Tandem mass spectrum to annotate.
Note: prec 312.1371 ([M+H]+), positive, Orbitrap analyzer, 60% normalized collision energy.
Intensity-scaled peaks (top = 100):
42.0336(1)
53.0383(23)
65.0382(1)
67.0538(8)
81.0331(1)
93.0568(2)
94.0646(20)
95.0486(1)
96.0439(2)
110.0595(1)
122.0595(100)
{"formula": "C14H21N3O3S", "groups": "methoxy, tertiary amine, sulfonamide, pyridine, piperazine", "name": "1-(CYCLOPROPANESULFONYL)-4-[(6-METHOXYPYRIDIN-3-YL)METHYL]PIPERAZINE", "smiles": "COc1ccc(CN2CCN(S(=O)(=O)C3CC3)CC2)cn1"}
